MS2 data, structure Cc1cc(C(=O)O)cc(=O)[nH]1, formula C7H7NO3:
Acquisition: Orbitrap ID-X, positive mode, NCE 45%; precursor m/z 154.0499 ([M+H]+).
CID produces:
strong (>30%): 43.018 66.034 108.044 154.050
medium (5-30%): 53.038 65.038 80.049 136.039
